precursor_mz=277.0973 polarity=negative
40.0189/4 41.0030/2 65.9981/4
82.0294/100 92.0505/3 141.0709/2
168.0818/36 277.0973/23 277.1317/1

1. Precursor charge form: [M-H]-
2. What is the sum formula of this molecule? C17H14N2O2
3. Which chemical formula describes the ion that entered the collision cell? C17H13N2O2-
4. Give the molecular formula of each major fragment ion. 168.0818 C12H10N-, 92.0505 C6H6N-, 82.0294 C4H4NO-, 65.9981 C3NO-, 40.0189 C2H2N-
5. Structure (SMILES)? CC(O)=C(C#N)C(=O)Nc1ccc(-c2ccccc2)cc1
6. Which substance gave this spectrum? hDHODH-IN-1
7. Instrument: Orbitrap ID-X, MSn scans merged into one pseudo-MS2
8. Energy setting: NCE 20/30/40/60 merged
